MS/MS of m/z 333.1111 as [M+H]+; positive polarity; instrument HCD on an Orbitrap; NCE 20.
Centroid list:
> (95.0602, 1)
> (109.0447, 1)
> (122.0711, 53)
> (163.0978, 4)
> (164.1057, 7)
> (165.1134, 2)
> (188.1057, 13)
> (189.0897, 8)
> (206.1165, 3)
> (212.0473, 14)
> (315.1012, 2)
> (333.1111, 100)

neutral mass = 332.1040
formula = C16H17ClN4O2
smiles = c1(C)cc2n(CCNC(=O)COc3ccc(Cl)cc3)ccn2n1
